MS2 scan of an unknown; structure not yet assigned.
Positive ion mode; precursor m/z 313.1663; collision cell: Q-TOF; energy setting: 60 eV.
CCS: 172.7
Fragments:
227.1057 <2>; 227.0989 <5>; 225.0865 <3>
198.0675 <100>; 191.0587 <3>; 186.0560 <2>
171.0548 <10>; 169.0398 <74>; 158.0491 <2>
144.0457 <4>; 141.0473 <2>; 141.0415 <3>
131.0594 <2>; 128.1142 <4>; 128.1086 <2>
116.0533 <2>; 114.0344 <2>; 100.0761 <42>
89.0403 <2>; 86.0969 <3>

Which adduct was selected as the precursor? [M+H]+. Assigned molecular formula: C17H20N4O2. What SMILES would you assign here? c1ccc2c(c1)oc1c(NCCCN3CCOCC3)ncnc12.
